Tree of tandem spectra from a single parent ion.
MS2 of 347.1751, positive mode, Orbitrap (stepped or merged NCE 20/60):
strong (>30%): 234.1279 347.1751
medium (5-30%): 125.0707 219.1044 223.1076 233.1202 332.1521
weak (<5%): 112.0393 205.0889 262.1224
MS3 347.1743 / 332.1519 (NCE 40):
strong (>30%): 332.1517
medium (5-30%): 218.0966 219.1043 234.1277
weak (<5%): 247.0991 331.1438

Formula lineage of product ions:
C22H23N2O2+, minus CH3 gives C21H20N2O2+
ADDUCT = [M+H]+
FORMULA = C22H22N2O2
SMILES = c1(-c2cc(C(=O)N3CCOCC3)c3ccccc3n2)ccc(CC)cc1
